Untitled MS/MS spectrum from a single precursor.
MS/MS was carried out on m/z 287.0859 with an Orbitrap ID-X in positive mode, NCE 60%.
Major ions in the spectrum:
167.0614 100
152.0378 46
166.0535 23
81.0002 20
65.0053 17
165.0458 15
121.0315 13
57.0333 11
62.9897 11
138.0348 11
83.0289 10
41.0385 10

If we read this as [M+H]+, the neutral should be 287.0859 - 1.0073 = 286.0786 Da.
Mass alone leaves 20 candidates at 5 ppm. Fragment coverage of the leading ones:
C12H15FN2O3S -0.4 ppm, 100%
C10H9F3N6O -1.3 ppm, 83%
C13H19O3PS -2.2 ppm, 80%
C7H16ClFN6OS +2.6 ppm, 69%
C12H13ClF2N4 -3.7 ppm, 63%
Discriminating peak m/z 65.0053: C12H15FN2O3S explains as CH5OS+; C10H9F3N6O has no candidate.
Formula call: C12H15FN2O3S | -0.4 ppm | RDBE 6
Product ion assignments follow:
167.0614 C8H8FN2O+, loss of C4H8O2S
165.0458 C8H6FN2O+, loss of C4H10O2S
138.0348 C7H5FNO+, loss of C5H11NO2S
121.0315 C4H9O2S+, loss of C8H7FN2O
81.0002 CH5O2S+, loss of C11H11FN2O
65.0053 CH5OS+, loss of C11H11FN2O2
62.9897 CH3OS+, loss of C11H13FN2O2
Pieces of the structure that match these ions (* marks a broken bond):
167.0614 *N(C)c1nc2c(F)cccc2o1
165.0458 *N(C)c1nc2c(F)cccc2o1
138.0348 *c1nc2c(F)cccc2o1
121.0315 *C(C)CS(C)(=O)=O
Correct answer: CC(CS(C)(=O)=O)N(C)c1nc2c(F)cccc2o1 with formula C12H15FN2O3S
